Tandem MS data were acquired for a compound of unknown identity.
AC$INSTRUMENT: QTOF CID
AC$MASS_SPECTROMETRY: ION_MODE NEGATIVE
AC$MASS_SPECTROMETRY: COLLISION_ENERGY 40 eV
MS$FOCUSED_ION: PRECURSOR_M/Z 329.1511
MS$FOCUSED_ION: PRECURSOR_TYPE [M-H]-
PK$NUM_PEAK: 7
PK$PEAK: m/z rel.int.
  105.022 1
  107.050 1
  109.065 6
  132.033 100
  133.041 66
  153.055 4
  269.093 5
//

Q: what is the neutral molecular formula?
C18H22N2O4
Proposed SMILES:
CC(C)Oc1ccc(C#N)cc1NC(=O)CC1(C(=O)O)CCCC1
Substance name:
1-({[5-cyano-2-(propan-2-yloxy)phenyl]carbamoyl}methyl)cyclopentane-1-carboxylic acid
